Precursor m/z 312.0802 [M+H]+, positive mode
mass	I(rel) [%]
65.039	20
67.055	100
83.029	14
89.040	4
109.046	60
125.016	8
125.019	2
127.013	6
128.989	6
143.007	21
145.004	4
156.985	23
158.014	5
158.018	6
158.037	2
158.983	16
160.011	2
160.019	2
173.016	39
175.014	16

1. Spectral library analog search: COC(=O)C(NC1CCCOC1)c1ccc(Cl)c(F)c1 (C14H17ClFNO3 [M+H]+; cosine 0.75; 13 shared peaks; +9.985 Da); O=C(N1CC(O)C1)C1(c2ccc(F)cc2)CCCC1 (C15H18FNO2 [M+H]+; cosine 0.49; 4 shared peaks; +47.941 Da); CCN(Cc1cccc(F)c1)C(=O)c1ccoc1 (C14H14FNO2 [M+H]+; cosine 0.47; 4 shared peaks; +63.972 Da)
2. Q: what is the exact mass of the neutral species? 311.0724
3. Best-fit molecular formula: C15H15ClFNO3
4. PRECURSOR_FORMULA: C15H16ClFNO3+
5. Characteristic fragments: 125.016 = chlorobenzyl; 109.046 = fluorobenzyl
6. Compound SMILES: Fc1cc(C(NC(=O)C2CC=CC2)C(=O)OC)ccc1Cl
7. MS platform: Bruker timsTOF Pro 2
8. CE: 60 eV
9. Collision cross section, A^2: 170.2
